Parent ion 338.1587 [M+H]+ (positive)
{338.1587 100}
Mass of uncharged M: 337.1514
Which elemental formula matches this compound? C16H18F3N5
MS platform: Orbitrap ID-X
Energy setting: 20% (normalized)
